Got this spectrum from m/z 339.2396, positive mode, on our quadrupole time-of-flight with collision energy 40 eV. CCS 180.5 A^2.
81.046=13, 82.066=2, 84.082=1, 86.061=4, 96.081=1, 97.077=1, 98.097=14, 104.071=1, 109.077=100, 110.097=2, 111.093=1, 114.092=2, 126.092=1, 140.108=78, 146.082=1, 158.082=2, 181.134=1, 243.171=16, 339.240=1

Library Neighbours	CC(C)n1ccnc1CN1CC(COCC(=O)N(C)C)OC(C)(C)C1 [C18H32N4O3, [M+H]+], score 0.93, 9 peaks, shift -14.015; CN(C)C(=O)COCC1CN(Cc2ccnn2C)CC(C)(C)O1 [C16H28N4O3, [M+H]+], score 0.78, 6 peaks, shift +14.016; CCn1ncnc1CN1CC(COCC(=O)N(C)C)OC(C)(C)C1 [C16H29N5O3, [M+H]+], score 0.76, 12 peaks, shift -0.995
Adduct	[M+H]+
Candidate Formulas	C17H30N4O3 (+1.6 ppm), C14H31FN4O4 (-1.8 ppm), C11H31N8O2P (+4.6 ppm), C14H34N4O3S (-8.4 ppm), C15H29F3N4O (+8.8 ppm); 18 CHNOPSFCl formulas within 10 ppm
Formula	C17H30N4O3
Name	2-({4-[(1-ethyl-1H-imidazol-2-yl)methyl]-6,6-dimethylmorpholin-2-yl}methoxy)-N,N-dimethylacetamide
Smiles	CCn1ccnc1CN1CC(COCC(=O)N(C)C)OC(C)(C)C1
